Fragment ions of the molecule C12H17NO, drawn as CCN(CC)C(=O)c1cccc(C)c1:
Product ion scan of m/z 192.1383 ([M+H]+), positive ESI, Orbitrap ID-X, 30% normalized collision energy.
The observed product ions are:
LOW ABUNDANCE: 91.0540 [C7H7+]
LESS ABUNDANT: 192.1386 [C12H18NO+], 100.0755 [C5H10NO+], 72.0441 [C3H6NO+], 109.0646
ABUNDANT: 119.0489 [C8H7O+]
